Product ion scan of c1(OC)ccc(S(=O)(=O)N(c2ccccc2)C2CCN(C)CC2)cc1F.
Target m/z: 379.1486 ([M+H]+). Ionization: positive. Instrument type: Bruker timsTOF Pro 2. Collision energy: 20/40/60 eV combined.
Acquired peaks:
379.150 [28%]
190.147 [4%]
98.097 [100%]
97.089 [16%]
96.082 [16%]
82.066 [9%]
70.066 [8%]
CCS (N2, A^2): 182.8
